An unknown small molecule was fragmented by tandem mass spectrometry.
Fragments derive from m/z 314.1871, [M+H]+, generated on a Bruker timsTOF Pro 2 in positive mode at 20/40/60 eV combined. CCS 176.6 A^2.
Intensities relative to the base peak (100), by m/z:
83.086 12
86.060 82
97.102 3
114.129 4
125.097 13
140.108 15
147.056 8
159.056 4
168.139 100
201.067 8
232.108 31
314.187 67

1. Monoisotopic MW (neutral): 313.1790
2. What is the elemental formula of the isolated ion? C18H24N3O2+
3. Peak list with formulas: 232.108 C12H14N3O2+, 168.139 C10H18NO+, 86.060 C4H8NO+
4. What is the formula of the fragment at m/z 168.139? C10H18NO+
5. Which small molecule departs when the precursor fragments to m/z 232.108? C6H10
6. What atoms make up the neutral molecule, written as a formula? C18H23N3O2
7. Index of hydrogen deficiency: 9
8. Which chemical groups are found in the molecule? amide; benzene ring
9. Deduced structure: c1ccc2c(=O)cnn(CCC(=O)N(C)C(C)C3(C)CC3)c2c1
